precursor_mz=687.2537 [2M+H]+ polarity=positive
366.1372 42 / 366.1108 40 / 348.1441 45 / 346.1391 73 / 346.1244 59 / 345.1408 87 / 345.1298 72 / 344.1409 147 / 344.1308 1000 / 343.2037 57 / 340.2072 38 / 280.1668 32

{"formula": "C19H21NO3S", "fragments": "344.1308 C19H22NO3S+", "smiles": "c1ccc(CS(=O)(=O)Cc2ccccc2)cc1NC(=O)C1CCC1", "instrument": "Bruker timsTOF Pro 2", "collision_energy": "20 eV"}
